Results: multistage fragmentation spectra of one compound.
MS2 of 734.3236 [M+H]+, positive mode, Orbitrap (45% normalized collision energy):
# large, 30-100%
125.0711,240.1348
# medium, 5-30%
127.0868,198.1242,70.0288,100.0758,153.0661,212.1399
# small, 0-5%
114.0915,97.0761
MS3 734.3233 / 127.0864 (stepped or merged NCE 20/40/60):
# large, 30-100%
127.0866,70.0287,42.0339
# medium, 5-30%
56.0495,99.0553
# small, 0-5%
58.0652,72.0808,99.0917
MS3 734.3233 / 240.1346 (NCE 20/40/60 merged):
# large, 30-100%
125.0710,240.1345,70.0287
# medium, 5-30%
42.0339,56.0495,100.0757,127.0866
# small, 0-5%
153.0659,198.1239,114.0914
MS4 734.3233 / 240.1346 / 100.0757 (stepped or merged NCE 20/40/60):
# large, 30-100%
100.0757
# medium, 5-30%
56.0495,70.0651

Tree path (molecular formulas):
C40H50Cl2N5O4+, minus C34H39Cl2N3O3 gives C6H11N2O+
C40H50Cl2N5O4+, minus C29H32Cl2N2O gives C11H18N3O3+, minus C6H8N2O2 gives C5H10NO+
{"formula": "C40H49Cl2N5O4", "smiles": "CCOc1cc(C(C)(C)C)ccc1C1=NC(C)(c2ccc(Cl)cc2)C(C)(c2ccc(Cl)cc2)N1C(=O)N1CCN(CC(=O)N2CCOCC2)CC1"}
